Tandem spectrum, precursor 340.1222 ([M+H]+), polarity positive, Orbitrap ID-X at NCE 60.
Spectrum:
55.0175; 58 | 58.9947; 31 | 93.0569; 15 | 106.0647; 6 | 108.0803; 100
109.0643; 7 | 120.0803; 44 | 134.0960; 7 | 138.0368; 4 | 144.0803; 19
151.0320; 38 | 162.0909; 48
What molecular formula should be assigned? C17H17N5OS
Give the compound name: N-(3-methylphenyl)-3-[(1-phenyl-1H-tetraazol-5-yl)sulfanyl]propanamide
Proposed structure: Cc1cccc(NC(=O)CCSc2nnnn2-c2ccccc2)c1
